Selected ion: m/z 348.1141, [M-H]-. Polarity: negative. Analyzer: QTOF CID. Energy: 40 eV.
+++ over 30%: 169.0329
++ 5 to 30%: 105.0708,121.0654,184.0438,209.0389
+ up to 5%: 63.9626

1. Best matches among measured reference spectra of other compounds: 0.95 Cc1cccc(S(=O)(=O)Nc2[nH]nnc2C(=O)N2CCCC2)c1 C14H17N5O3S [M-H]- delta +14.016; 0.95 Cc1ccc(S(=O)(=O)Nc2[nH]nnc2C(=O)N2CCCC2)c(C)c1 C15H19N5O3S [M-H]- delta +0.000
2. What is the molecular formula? C15H19N5O3S
3. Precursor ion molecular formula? C15H18N5O3S-
4. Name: 3-ethyl-N-[4-(pyrrolidine-1-carbonyl)-1H-1,2,3-triazol-5-yl]benzene-1-sulfonamide
5. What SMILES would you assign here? CCc1cccc(S(=O)(=O)Nc2[nH]nnc2C(=O)N2CCCC2)c1
